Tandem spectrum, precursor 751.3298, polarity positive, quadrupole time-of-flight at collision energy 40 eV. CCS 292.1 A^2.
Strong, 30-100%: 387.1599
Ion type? [2M+Na]+
Molecular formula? C21H21FN4O
Composition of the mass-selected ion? C42H42F2N8NaO2+
